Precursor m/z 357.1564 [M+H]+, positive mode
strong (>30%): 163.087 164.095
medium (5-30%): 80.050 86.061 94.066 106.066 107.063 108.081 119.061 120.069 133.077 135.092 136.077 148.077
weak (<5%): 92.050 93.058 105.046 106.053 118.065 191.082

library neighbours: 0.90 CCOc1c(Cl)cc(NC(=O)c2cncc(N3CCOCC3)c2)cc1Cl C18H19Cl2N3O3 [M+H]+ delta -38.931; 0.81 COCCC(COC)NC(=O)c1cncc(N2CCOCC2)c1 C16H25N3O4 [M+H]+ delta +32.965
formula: C18H20N4O4
fragments: 164.095 C9H12N2O+; 163.087 C9H11N2O+; 135.092 C8H11N2+; 133.077 C8H9N2+; 119.061 C7H7N2+; 107.063 C6H7N2+; 94.066 C6H8N+; 86.061 C4H8NO+
smiles: NC(=O)COc1ccc(NC(=O)c2cncc(N3CCOCC3)c2)cc1
instrument: Bruker timsTOF Pro 2
collision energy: 60 eV
ccs: 185.5
